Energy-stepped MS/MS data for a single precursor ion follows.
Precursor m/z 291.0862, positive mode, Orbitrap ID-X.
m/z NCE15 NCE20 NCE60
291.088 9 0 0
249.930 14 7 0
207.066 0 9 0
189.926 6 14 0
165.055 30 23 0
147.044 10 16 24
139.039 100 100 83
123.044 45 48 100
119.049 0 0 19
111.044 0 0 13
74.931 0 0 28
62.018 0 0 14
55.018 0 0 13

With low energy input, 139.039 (C7H7O3+) is the prominent product ion; with high energy input, 123.044 (C7H7O2+) is.
{"adduct": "[M+H]+", "fragments": "165.055 C9H9O3+, 147.044 C9H7O2+, 139.039 C7H7O3+, 123.044 C7H7O2+, 119.049 C8H7O+, 111.044 C6H7O2+, 55.018 C3H3O+", "formula": "C15H14O6", "class": "Phenylpropanoids and polyketides > Flavonoids > Flavans", "smiles": "Oc1cc(O)c2c(c1)OC(c1ccc(O)c(O)c1)C(O)C2", "reported_from": "Camellia sinensis, Vitis vinifera, Malus pumila, Malus domestica and others"}
